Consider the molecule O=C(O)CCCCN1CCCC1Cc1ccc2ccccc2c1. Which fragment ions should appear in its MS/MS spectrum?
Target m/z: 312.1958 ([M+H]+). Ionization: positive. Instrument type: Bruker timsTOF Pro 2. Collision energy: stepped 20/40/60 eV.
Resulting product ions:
No.;m/z;intensidad;asignación
1;70.0662;68;C4H8N+
2;83.0499;30;C5H7O+
3;84.0818;70;C5H10N+
4;101.0606;61;C5H9O2+
5;115.0550;59;
6;141.0705;348;C11H9+
7;152.0629;27;C12H8+
8;153.0703;21;C12H9+
9;165.0704;69;C13H9+
10;166.0782;25;C13H10+
11;167.0861;40;C13H11+
12;170.1182;471;C9H16NO2+
13;312.1968;999;C20H26NO2+
CCS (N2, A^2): 168.0
